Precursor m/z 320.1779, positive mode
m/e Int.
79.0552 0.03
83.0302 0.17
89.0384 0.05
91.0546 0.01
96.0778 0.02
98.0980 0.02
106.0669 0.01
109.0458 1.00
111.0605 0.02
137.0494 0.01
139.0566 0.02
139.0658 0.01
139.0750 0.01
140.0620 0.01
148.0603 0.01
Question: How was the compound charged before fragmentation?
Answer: [M+H]+
Question: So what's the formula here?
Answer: C17H22FN3O2
Question: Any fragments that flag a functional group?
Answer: 109.0458 = fluorobenzyl
Question: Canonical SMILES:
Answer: c1cc(OC)c(CNC2(c3noc(C)n3)CCCCC2)cc1F
Question: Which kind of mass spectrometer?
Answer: Bruker timsTOF Pro 2
Question: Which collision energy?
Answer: 60 eV
Question: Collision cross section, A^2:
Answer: 172.8
